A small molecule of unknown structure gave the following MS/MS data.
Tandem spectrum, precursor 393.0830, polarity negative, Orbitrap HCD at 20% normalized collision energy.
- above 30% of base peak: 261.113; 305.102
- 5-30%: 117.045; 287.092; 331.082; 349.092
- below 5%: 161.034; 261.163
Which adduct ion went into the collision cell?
[M-H]-
Monoisotopic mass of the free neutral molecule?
394.0913
Best-matching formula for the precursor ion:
C19H13N4O6-
Peak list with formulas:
349.092 C18H13N4O4-, 331.082 C18H11N4O3-, 305.102 C17H13N4O2-, 287.092 C17H11N4O-, 261.113 C16H13N4-
Suggest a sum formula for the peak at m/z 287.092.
C17H11N4O-
NEUTRAL_LOSSES:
CO2 (carbon dioxide) to 349.092
Which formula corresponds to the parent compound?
C19H14N4O6
Note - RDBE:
15
Substructures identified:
carboxylic acid, aniline nitrogen, benzene ring, pyrimidine
SMILES:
O=C(O)c1cc(Nc2ccccc2C(=O)O)nc(Nc2ccccc2C(=O)O)n1
